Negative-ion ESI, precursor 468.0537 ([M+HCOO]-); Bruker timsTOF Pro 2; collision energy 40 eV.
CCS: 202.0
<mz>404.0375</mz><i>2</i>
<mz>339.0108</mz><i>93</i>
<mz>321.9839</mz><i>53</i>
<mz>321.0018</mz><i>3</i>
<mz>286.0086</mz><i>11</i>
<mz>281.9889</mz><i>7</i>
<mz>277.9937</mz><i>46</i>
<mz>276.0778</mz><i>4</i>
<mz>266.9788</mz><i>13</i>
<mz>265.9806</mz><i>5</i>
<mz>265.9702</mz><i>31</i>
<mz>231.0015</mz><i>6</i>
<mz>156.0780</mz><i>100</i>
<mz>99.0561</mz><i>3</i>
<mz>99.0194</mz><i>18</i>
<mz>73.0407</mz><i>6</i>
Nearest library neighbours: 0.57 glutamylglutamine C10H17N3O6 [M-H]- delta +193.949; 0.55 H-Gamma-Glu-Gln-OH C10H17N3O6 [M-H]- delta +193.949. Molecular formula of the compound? C19H16Cl2FN3O3. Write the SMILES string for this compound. NC(=O)CN1CCN(C(=O)c2ccc(F)cc2-c2ccc(Cl)c(Cl)c2)CC1=O.
